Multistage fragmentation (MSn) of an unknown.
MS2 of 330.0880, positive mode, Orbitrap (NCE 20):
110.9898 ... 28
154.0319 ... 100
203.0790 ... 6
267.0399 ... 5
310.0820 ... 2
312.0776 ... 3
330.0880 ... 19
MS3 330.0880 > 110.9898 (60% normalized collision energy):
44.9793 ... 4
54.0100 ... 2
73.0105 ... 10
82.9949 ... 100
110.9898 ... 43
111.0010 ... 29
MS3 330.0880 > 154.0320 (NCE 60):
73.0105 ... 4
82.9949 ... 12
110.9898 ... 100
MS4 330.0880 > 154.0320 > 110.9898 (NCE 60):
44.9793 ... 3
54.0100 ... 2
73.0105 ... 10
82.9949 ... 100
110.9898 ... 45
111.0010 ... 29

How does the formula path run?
C14H15F3N3OS+ -(C9H12F3N3)-> C5H3OS+
C14H15F3N3OS+ -(C7H7F3N2)-> C7H8NOS+ -(C2H5N)-> C5H3OS+
adduct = [M+H]+
formula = C14H14F3N3OS
smiles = O=C(NCCn1nc(C(F)(F)F)cc1C1CC1)c1ccsc1
